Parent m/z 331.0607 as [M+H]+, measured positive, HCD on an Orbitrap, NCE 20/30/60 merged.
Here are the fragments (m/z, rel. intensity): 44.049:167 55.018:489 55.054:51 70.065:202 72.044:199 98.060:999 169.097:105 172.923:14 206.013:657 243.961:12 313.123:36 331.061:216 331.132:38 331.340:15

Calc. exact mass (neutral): 330.0538. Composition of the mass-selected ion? C14H17Cl2N2O3+. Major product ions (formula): 206.013 C8H10Cl2NO+, 98.060 C5H8NO+, 72.044 C3H6NO+, 70.065 C4H8N+, 55.018 C3H3O+. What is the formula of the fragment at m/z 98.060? C5H8NO+. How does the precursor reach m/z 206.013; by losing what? C6H7NO2. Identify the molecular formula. C14H16Cl2N2O3. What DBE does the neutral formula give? 7. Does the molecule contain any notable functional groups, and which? amide; lactam; benzene ring; aryl chloride. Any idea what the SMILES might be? O=C1CCCC(C(=O)NCCOc2cccc(Cl)c2Cl)N1.
